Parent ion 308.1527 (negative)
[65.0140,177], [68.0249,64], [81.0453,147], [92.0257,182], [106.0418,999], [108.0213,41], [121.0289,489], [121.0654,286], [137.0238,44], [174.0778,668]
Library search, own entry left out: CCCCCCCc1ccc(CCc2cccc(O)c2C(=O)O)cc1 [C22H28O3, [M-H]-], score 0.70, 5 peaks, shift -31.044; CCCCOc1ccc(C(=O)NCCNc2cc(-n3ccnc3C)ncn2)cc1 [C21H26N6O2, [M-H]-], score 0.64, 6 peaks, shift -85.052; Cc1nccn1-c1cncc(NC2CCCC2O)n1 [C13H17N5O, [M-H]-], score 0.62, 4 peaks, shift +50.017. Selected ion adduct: [M-H]-. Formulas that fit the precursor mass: C14H20FN5O2 (-0.4 ppm), C9H21ClFN9 (+2.4 ppm), C17H19N5O (+3.3 ppm), C13H24FNO6 (+3.9 ppm), C11H21F2N5O3 (-4.1 ppm); 11 CHNOPSFCl formulas within 5 ppm. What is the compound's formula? C17H19N5O. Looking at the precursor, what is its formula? C17H18N5O-. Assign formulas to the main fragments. 106.0418 C5H4N3-; 92.0257 C4H2N3-. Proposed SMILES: c1cc(CCNc2cc(-n3ccnc3C)ncn2)cc(OC)c1. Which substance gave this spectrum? N-[2-(3-methoxyphenyl)ethyl]-6-(2-methyl-1H-imidazol-1-yl)pyrimidin-4-amine. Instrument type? Orbitrap ID-X. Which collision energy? NCE 60.
